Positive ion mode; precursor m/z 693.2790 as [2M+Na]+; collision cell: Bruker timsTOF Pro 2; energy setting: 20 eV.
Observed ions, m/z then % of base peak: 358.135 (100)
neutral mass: 335.1445
formula: C17H19F2N3O2
precursor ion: C34H38F4N6NaO4+
